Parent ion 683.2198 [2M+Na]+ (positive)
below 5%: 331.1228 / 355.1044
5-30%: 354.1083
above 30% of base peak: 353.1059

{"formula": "C16H18N4O2S", "instrument": "Bruker timsTOF Pro 2", "collision_energy": "40 eV", "ccs": "261.5"}
